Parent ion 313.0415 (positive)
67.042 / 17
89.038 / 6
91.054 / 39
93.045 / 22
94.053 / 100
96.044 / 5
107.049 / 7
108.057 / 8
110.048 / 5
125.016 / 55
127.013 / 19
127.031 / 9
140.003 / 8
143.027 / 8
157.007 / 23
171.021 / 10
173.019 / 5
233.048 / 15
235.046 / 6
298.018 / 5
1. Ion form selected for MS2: [M+H]+
2. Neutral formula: C13H13ClN2O3S
3. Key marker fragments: 125.016 = chlorobenzyl
4. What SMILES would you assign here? O=S(=O)(Nc1ccncc1)c1cc(Cl)c(C)cc1OC
5. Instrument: Bruker timsTOF Pro 2
6. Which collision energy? 40 eV
7. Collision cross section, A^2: 172.7
